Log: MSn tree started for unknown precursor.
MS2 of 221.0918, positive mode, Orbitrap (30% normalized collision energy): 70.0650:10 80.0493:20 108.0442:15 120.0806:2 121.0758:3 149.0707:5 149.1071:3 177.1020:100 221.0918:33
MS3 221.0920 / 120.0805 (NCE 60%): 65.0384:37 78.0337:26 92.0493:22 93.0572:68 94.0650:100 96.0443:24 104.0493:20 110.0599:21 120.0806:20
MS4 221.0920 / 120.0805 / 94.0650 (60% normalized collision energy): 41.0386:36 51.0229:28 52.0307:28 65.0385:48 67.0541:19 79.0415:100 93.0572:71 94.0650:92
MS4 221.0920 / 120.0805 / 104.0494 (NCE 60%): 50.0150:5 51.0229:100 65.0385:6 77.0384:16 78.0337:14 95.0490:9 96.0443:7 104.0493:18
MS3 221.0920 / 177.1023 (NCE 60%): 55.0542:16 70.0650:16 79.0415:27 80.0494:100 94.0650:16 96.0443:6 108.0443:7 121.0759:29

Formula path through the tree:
C11H13N2O3+, minus CO2 gives C10H13N2O+
Q: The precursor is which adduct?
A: [M+H]+
Q: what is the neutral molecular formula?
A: C11H12N2O3
Q: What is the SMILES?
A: O=C(O)C1CCCN1C(=O)c1ccncc1
